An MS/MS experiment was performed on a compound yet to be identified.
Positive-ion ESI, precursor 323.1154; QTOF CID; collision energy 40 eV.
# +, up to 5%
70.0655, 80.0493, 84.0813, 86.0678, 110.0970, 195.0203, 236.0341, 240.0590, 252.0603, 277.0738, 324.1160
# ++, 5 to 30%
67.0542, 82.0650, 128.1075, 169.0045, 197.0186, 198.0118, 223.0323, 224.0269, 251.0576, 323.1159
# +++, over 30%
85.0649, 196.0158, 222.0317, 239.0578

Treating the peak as [M+H]+ leaves a neutral of 323.1154 - 1.0073 = 322.1081 Da.
Mass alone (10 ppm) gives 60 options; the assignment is C12H17F3N4OS, error +1.9 ppm, RDBE 5.
Product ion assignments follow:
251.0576 C8H10F3N4S+, loss of C4H8O
239.0578 C7H10F3N4S+, loss of C5H8O
222.0317 C7H7F3N3S+, loss of C5H11NO
196.0158 C5H5F3N3S+, loss of C7H13NO
85.0649 C5H9O+, loss of C7H9F3N4S
Rough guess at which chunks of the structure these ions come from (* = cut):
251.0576 *CN1CCN(c2nnc(C(F)(F)F)s2)CC1
239.0578 *N1CCN(c2nnc(C(F)(F)F)s2)CC1
222.0317 *CCN(CC*)c1nnc(C(F)(F)F)s1
85.0649 *CC1CCCO1
Result: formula C12H17F3N4OS, SMILES FC(F)(F)c1nnc(N2CCN(CC3CCCO3)CC2)s1
